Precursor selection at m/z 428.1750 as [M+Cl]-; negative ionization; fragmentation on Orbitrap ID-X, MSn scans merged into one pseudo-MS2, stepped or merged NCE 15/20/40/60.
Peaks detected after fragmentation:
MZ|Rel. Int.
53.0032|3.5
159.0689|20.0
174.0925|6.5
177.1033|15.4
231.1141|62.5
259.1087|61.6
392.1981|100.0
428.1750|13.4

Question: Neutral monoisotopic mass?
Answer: 393.2052
Question: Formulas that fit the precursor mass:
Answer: C23H27N3O3 (+0.9 ppm), C15H31N5O5S (+2.6 ppm), C22H32ClNO3 (-3.7 ppm), C17H29F2N3O5 (-4.9 ppm), C13H25F6N7 (-5.0 ppm); 32 CHNOPSFCl formulas within 5 ppm
Question: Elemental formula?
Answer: C23H27N3O3
Question: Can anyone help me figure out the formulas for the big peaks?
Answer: 392.1981 C23H26N3O3-; 259.1087 C14H15N2O3-; 231.1141 C13H15N2O2-
Question: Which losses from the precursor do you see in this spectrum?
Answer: ClH (hydrogen chloride) to 392.1981
Question: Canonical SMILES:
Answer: CCc1ccccc1N1CC(C(=O)Nc2ccc(CC(=O)N(C)C)cc2)CC1=O
